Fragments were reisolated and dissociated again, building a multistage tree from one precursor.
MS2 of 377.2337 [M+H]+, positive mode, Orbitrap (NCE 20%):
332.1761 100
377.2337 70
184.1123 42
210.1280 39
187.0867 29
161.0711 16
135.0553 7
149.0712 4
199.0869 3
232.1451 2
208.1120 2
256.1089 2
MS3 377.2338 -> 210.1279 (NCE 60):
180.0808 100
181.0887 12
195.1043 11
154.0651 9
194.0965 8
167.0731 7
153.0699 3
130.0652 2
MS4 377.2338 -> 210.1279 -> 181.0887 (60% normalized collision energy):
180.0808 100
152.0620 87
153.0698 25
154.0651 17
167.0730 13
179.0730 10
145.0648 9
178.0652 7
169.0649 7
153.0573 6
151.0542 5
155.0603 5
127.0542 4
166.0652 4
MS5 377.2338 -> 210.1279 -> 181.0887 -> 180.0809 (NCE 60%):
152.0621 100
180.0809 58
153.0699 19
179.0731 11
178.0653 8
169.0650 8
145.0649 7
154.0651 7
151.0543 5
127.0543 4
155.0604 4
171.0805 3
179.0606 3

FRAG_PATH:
C23H29N4O+ -(C8H13N3O)-> C15H16N+ -(C2H5)-> C13H11N+ -(H)-> C13H10N+
{"formula": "C23H28N4O", "smiles": "CCc1cccc2c(C3CCN(c4ncccc4C(=O)N(C)C)CC3)c[nH]c12"}
